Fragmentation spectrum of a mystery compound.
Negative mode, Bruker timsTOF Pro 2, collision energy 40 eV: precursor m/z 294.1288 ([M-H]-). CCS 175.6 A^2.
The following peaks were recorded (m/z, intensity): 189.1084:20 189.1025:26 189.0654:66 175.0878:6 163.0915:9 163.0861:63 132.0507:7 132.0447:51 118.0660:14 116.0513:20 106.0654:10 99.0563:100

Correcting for [M-H]-, the parent compound comes out at 294.1288 + 1.0073 = 295.1361 Da.
Taking C14H21N3O2S from the 22 candidates at 10 ppm (+2.1 ppm error, RDBE 6).
Peak-by-peak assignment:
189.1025 C11H13N2O-, loss of C3H7NOS
189.0654 C10H9N2O2-, loss of C4H11NS
163.0861 C9H11N2O-, loss of C5H9NOS
132.0447 C8H6NO-, loss of C6H14N2OS
118.0660 C8H8N-, loss of C6H12N2O2S
116.0513 C8H6N-, loss of C6H14N2O2S
99.0563 C4H7N2O-, loss of C10H13NOS
Interpreted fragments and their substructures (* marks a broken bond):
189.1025 *CCC(N)C(=O)Nc1cc(*)ccc1C
189.0654 *C(=O)Nc1cc(C(=O)NC)ccc1C
163.0861 *Nc1cc(C(=O)NC)ccc1C
99.0563 *CCC(N)C(=O)N*
Structure: CNC(=O)c1ccc(C)c(NC(=O)C(N)CCSC)c1 (C14H21N3O2S).
